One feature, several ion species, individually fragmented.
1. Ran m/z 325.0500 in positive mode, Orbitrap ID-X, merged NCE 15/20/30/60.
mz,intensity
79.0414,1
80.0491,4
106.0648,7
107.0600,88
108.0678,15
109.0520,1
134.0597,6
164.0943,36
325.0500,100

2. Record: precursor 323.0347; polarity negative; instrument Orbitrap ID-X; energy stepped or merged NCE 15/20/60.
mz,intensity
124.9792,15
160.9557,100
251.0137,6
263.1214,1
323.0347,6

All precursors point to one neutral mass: 324.0427 from 325.0500 as [M+H]+, 324.0420 from 323.0347 as [M-H]-.
Formula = C15H14Cl2N2O2
Smiles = C(C)(Oc1ccc(Cl)cc1Cl)C(=O)NCc1ccncc1
